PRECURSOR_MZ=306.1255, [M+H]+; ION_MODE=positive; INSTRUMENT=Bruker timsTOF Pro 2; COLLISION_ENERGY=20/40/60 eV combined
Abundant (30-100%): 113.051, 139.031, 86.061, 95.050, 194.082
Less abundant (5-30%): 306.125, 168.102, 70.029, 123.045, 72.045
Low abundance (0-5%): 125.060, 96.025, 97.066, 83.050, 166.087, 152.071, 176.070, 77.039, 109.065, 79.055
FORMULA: C15H16FN3O3
SMILES: Cc1ccc(C2COCCN2C(=O)Nc2ccncc2F)o1
